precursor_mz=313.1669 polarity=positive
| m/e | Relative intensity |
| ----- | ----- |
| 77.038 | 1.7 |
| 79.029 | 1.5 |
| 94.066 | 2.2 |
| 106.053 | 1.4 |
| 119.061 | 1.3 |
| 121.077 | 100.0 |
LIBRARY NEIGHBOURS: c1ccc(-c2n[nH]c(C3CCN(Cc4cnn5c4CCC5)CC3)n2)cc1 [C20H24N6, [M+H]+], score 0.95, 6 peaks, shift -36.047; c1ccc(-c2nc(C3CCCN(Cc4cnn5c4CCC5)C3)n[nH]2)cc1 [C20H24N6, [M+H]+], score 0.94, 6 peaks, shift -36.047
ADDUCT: [M+H]+
CANDIDATE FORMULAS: C12H23F3N4S (+0.2 ppm), C17H20N4O2 (+3.2 ppm), C11H22F2N4O4 (-4.1 ppm), C12H18F2N8 (-8.4 ppm), C15H30Cl2O2 (-8.5 ppm); 31 CHNOPSFCl formulas within 10 ppm
FORMULA: C17H20N4O2
SMILES: COCCc1ccc2oc(NCc3cnn4c3CCC4)nc2c1
NAME: 5-(2-methoxyethyl)-N-({4H,5H,6H-pyrrolo[1,2-b]pyrazol-3-yl}methyl)-1,3-benzoxazol-2-amine
INSTRUMENT: Bruker timsTOF Pro 2
COLLISION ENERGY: 20/40/60 eV combined
CCS: 177.7
